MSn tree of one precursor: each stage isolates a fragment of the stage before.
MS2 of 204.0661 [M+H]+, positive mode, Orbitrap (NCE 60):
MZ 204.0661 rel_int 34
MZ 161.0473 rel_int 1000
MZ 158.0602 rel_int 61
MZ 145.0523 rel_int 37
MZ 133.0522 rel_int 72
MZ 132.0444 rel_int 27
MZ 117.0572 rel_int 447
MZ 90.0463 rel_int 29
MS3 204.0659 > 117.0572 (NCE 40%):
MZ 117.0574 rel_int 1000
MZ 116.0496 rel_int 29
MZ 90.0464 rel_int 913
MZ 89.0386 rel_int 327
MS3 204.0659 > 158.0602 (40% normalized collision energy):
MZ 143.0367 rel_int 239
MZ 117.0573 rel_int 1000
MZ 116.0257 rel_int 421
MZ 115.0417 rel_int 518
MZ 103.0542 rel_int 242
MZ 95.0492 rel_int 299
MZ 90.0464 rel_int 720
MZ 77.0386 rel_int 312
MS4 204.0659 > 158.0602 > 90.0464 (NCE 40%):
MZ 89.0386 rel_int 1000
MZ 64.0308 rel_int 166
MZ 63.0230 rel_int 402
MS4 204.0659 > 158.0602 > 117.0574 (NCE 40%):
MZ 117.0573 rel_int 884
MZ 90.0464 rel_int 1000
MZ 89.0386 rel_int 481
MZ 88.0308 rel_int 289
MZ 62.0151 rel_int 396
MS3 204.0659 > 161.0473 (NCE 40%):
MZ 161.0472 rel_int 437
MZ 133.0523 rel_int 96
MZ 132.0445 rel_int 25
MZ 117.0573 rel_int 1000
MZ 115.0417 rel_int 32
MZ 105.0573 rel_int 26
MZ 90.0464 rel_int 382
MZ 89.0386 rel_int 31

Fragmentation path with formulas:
C11H10NO3+ -(C3H3O3)-> C8H7N+
C11H10NO3+ -(CH2O2)-> C10H8NO+ -(C2HO)-> C8H7N+
C11H10NO3+ -(C2H3O)-> C9H7NO2+
1. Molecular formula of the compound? C11H9NO3
2. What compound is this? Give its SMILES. COc1ccc2nccc(C(=O)O)c2c1
3. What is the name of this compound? Quininic acid
